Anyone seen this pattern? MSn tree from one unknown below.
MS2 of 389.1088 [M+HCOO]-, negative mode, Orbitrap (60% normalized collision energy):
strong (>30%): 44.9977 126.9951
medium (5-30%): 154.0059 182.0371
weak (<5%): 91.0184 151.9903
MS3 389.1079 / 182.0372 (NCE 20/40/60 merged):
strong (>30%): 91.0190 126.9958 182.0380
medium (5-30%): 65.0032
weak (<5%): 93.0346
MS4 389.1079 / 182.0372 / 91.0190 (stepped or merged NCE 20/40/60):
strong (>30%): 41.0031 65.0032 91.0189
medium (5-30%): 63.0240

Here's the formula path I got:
C17H20ClF2N2O4-, minus C8H11F2NO3 gives C9H9ClNO-, minus C3H6ClN gives C6H3O-
Formula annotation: C16H19ClF2N2O2. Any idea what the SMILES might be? C1(NC(=O)NC2CCOc3c(Cl)cccc32)CCC(F)(F)CC1.
